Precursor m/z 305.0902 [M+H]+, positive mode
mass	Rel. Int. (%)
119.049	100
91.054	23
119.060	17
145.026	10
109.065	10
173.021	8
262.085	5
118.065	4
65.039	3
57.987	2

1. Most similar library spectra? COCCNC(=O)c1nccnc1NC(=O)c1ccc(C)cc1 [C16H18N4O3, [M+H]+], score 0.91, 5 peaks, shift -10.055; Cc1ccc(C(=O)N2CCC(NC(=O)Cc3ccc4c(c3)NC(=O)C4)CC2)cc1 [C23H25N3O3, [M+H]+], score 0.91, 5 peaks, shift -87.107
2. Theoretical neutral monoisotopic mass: 304.0823
3. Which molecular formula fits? C16H11F3N2O
4. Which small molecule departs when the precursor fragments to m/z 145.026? C9H8N2O
5. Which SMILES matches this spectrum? Cc1ccc(-c2nnc(-c3ccc(C(F)(F)F)cc3)o2)cc1
6. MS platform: Orbitrap ID-X
7. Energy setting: NCE 60
